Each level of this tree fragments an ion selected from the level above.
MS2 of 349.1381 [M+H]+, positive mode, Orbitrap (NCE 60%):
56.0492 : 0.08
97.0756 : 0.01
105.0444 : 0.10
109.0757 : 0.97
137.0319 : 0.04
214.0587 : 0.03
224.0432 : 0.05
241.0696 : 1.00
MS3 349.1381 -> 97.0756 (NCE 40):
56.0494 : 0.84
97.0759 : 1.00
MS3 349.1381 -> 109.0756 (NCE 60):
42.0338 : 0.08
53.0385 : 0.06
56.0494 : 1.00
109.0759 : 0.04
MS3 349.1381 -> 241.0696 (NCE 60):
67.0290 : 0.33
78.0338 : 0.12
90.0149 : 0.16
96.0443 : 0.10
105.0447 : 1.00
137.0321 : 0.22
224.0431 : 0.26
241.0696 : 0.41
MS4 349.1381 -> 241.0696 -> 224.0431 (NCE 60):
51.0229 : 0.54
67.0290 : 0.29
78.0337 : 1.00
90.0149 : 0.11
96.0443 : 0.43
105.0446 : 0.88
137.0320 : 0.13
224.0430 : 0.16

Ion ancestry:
C16H16F3N6+ -(C11H7F3N4)-> C5H9N2+
C16H16F3N6+ -(C10H7F3N4)-> C6H9N2+
C16H16F3N6+ -(C6H8N2)-> C10H8F3N4+ -(H3N)-> C10H5F3N3+
1. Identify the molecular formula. C16H15F3N6
2. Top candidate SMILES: Cc1c(CNc2cc(C(F)(F)F)nc(-c3cccnc3)n2)cnn1C
